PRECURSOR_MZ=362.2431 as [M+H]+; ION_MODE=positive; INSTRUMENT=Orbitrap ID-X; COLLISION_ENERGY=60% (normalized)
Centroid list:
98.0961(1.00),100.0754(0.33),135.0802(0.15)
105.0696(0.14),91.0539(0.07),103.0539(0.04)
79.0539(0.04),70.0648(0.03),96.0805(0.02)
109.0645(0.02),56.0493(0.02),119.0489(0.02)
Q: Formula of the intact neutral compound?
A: C20H31N3O3
Q: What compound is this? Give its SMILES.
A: COCc1ccc(CNC(=O)N2CCC(CN3CCOCC3)CC2)cc1
